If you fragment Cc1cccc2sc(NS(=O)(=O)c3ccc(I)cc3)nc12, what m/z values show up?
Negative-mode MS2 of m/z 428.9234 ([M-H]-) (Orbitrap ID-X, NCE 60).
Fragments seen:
minor [up to 5%]: 144.9150 161.0170 178.0195. intermediate [5 to 30%]: 218.9302. dominant [over 30%]: 126.9044 162.0249 266.8972.
